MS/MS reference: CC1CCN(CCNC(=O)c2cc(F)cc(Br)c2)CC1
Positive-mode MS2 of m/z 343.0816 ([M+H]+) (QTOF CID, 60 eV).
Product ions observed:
<peaks>
- 94.022 | 68 [C6H3F+]
- 100.113 | 74 [C6H14N+]
- 172.941 | 836 [C6H3BrF+]
- 200.936 | 999 [C7H3BrFO+]
- 243.978 | 85 [C9H8BrFNO+]
</peaks>
Ion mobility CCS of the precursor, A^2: 174.6
